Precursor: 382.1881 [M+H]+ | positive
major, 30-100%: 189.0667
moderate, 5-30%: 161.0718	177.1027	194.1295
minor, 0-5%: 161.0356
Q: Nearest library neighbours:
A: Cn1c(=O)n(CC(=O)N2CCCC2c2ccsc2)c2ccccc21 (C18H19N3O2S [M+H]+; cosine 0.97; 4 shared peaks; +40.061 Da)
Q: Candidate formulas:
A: C20H23N5O3 (+1.9 ppm), C17H24F5N3O (-8.2 ppm), C20H28FNO3S (+9.0 ppm), C18H30F3NS2 (+9.6 ppm), C14H28FN5O4S (-9.9 ppm); 59 CHNOPSFCl formulas within 10 ppm
Q: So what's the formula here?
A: C20H23N5O3
Q: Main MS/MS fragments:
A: 194.1295 C10H16N3O+, 189.0667 C10H9N2O2+, 177.1027 C10H13N2O+, 161.0718 C9H9N2O+, 161.0356 C8H5N2O2+
Q: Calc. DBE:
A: 12
Q: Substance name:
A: 3-ethyl-N-{[6-(morpholin-4-yl)pyridin-2-yl]methyl}-2-oxo-2,3-dihydro-1H-1,3-benzodiazole-5-carboxamide
Q: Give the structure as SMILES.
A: CCn1c(=O)[nH]c2ccc(C(=O)NCc3cccc(N4CCOCC4)n3)cc21
Q: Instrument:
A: Bruker timsTOF Pro 2
Q: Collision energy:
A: 40 eV
Q: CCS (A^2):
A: 197.9
